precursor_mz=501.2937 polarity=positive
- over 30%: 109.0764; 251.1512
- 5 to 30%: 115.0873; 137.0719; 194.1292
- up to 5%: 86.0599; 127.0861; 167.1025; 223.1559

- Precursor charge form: [2M+H]+
- Give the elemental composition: C12H18N4O2
- Structure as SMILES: c1(CC(=O)N2CCN(C)C(=O)C2)c(C)n[nH]c1C
- Which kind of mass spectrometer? Bruker timsTOF Pro 2
- CE: 60 eV
- Collision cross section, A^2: 208.6
